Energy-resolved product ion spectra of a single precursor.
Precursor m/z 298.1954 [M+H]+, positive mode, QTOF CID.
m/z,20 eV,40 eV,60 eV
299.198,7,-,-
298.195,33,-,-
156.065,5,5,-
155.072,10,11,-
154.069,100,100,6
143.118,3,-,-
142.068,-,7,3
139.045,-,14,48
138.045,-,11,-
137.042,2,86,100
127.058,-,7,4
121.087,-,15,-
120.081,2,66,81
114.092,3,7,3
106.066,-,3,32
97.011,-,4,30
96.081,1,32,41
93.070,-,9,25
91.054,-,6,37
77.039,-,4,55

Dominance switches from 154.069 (C8H12NS+) to 137.042 (C8H9S+) across the collision energy range.
{"fragments": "154.069 C8H12NS+, 139.045 C7H9NS+, 137.042 C8H9S+, 96.081 C6H10N+, 93.070 C7H9+", "formula": "C15H27N3OS", "smiles": "CCN1CCOC(CNCc2cnc(C(C)(C)C)s2)C1", "name": "[(2-tert-butyl-1,3-thiazol-5-yl)methyl][(4-ethylmorpholin-2-yl)methyl]amine"}
